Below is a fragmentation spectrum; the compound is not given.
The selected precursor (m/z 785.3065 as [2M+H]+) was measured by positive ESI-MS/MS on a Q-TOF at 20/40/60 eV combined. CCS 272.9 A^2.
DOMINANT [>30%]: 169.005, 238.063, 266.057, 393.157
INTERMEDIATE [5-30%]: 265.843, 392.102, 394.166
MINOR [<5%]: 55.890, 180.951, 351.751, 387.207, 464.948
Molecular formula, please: C20H25ClN2O4. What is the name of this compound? 8-[1-(5-chloro-2-methoxybenzoyl)pyrrolidine-2-carbonyl]-5-oxa-8-azaspiro[3.5]nonane. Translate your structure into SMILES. COc1ccc(Cl)cc1C(=O)N1CCCC1C(=O)N1CCOC2(CCC2)C1.
